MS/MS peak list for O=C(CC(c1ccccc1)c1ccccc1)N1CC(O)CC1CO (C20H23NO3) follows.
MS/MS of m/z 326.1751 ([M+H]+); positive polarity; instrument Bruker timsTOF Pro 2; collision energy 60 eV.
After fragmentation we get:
# dominant (>30%)
152.0627 / 165.0704 [C13H9+] / 167.0860 [C13H11+]
# intermediate (5-30%)
82.0651 [C5H8N+] / 100.0760 [C5H10NO+] / 118.0863 [C5H12NO2+] / 141.0703 / 151.0548
# minor (<5%)
80.0489 [C5H6N+] / 128.0621
CCS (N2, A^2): 178.1
